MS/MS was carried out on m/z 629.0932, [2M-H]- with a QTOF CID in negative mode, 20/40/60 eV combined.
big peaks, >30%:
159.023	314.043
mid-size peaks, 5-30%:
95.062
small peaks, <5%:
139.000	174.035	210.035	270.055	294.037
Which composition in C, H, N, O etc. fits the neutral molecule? C9H12F3N3O4S. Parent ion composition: C18H23F6N6O8S2-. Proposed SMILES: CCn1cc(S(=O)(=O)NC(CC(F)(F)F)C(=O)O)cn1. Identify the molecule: 2-(1-ethyl-1H-pyrazole-4-sulfonamido)-4,4,4-trifluorobutanoic acid.
